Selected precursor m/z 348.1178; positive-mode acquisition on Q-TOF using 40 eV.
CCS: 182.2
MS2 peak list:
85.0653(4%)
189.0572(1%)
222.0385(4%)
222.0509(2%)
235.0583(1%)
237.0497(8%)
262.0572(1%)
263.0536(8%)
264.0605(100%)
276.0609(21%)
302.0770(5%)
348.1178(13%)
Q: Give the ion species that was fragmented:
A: [M+H]+
Q: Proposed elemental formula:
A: C17H18FN3O2S
Q: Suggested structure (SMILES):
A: n1c(-c2cc3c(cc2F)NC(=O)CC3)csc1NCC1CCCO1
